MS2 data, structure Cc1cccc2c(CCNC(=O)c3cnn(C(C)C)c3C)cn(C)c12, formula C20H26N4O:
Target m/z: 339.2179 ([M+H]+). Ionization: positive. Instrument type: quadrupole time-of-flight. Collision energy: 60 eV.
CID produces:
major (over 30%): 109.040 [C5H5N2O+]
moderate (5 to 30%): 156.081 [C11H10N+],157.089 [C11H11N+],172.112 [C12H14N+]
minor (up to 5%): 82.029,130.068
CCS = 182.8
